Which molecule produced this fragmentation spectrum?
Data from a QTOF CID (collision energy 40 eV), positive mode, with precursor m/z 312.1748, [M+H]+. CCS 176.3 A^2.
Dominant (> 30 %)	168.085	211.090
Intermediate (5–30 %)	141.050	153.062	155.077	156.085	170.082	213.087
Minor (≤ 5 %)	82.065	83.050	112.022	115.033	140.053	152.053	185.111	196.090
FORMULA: C15H25N3O2S
SMILES: CC(C)(C)c1csc(CCNC(=O)NCC2CCOC2)n1
